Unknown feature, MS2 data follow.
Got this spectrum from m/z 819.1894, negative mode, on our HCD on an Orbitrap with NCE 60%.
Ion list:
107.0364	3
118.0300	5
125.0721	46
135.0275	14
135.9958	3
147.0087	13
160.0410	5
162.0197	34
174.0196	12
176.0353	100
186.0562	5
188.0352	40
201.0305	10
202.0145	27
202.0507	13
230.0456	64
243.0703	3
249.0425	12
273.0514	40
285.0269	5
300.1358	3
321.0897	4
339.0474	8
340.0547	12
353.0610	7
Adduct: [M+Cl]-
Neutral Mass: 784.2194
Precursor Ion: C38H37Cl2N8O7S-
Fragments: 230.0456 C12H8NO4-; 176.0353 C9H6NO3-; 125.0721 C6H9N2O-
Formula: C38H37ClN8O7S
Rdbe: 24
Groups: amide; imide; benzene ring; thiophene; aryl chloride
Smiles: Cc1sc2c(c1C)C(c1ccc(Cl)cc1)=NC(CC(=O)NCCCCNC(=O)COc1cccc3c1C(=O)N(C1CCC(=O)NC1=O)C3=O)c1nnc(C)n1-2
Name: dBET1
